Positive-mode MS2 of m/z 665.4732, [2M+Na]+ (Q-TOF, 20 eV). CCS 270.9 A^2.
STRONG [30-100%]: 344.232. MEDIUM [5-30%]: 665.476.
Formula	C18H31N3O2
Fragments	344.232 C18H31N3NaO2+
